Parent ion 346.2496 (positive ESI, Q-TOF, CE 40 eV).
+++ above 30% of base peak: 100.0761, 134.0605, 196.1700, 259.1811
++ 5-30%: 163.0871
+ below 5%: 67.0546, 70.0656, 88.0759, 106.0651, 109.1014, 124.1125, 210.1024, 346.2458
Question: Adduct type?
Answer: [M+H]+
Question: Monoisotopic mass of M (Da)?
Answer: 345.2416
Question: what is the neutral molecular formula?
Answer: C20H31N3O2
Question: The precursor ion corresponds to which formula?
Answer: C20H32N3O2+
Question: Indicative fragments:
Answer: 100.0761 = methylene-morpholinium
Question: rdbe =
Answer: 7
Question: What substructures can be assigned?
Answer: amide; secondary amine; tertiary amine; benzene ring; morpholine
Question: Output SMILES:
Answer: NC(=O)c1cccc(CNCC2(CN3CCOCC3)CCCCC2)c1
